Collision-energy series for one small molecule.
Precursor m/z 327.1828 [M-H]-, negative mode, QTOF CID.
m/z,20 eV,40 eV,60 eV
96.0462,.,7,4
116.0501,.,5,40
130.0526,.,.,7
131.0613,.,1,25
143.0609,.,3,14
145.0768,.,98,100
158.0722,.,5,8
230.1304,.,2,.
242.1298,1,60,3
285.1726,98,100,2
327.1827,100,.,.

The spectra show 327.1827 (C18H23N4O2-) as the strongest signal at low energy, with 145.0768 (C9H9N2-) taking its place at high energy.
{"fragments": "285.1726 C16H21N4O-; 242.1298 C14H16N3O-; 145.0768 C9H9N2-; 143.0609 C9H7N2-; 131.0613 C8H7N2-; 116.0501 C8H6N-", "formula": "C18H24N4O2", "smiles": "CC(=O)N1CCC(C)(C(=O)NCc2nc3cccc(C)c3n2C)C1"}
